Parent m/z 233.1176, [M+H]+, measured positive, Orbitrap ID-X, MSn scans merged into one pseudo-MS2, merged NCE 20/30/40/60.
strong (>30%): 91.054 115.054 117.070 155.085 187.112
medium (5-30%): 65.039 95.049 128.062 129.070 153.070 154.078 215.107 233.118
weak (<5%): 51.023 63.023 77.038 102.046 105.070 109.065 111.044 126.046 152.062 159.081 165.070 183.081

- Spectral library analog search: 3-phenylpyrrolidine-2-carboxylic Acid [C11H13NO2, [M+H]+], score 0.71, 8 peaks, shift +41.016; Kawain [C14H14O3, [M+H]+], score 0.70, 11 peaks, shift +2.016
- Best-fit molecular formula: C14H16O3
- Class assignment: Phenylpropanoids and polyketides / Kavalactones
- Biosynthetic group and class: Shikimates and Phenylpropanoids > Styrylpyrones > Kavalactones and derivatives
- Which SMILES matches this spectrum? COC1=CC(=O)OC(CCc2ccccc2)C1
- Structure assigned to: Dihydrokavain
- Genus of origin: Piper
